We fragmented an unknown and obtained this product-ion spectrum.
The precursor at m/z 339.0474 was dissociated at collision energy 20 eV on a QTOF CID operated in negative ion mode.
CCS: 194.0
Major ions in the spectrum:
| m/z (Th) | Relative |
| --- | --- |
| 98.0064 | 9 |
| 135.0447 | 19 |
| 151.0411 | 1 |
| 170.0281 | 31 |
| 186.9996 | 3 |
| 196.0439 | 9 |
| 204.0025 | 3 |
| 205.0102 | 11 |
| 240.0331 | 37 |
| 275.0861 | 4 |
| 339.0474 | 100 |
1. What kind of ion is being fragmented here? [M-H]-
2. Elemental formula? C14H16N2O4S2
3. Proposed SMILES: Cc1csc(C(C)NS(=O)(=O)Cc2ccc(C(=O)O)cc2)n1
